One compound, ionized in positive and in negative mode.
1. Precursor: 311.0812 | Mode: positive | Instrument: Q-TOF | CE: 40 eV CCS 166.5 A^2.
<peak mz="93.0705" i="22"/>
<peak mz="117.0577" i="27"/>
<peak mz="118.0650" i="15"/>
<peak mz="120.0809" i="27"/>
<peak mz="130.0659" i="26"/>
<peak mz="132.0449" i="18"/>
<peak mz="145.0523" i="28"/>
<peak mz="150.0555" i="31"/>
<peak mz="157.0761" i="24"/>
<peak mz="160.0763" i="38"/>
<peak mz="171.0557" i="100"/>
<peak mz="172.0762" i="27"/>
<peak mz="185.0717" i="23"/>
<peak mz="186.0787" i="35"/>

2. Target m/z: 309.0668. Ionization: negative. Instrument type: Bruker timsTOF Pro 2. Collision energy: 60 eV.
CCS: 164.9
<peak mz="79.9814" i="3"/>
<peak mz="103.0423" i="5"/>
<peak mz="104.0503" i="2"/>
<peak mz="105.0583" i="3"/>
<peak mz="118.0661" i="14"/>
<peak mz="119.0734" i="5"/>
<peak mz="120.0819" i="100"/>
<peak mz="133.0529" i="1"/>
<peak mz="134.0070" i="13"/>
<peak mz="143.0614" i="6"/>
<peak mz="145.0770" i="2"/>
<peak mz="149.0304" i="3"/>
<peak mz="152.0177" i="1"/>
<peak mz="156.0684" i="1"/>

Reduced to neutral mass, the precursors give 310.0739 from 311.0812 as [M+H]+, 310.0741 from 309.0668 as [M-H]-.
Q: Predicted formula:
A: C12H14N4O4S
Q: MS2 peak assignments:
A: from the [M-H]- precursor, 134.0070 C7H4NS-, 120.0819 C8H10N-, 118.0661 C8H8N-
Q: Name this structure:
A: 5-ethyl-2-(1-methyl-1H-1,2,3-triazole-5-sulfonamido)benzoic acid
Q: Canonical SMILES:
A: c1cc(CC)cc(C(=O)O)c1NS(=O)(=O)c1cnnn1C
